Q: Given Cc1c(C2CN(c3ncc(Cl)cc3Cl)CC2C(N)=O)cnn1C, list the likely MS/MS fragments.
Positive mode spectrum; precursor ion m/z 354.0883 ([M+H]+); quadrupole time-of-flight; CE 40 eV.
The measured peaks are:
109.0765 365 C6H9N2+
121.0764 112 C7H9N2+
123.0923 60 C7H11N2+
133.0761 82 C8H9N2+
135.0920 123 C8H11N2+
147.0921 263 C9H11N2+
163.0868 365 C9H11N2O+
174.9828 999 C6H5Cl2N2+
175.0874 64 C10H11N2O+
180.1135 164 C9H14N3O+
212.9982 99 C9H7Cl2N2+
283.0518 332 C12H13Cl2N4+
295.0515 243 C13H13Cl2N4+
Collision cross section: 180.2
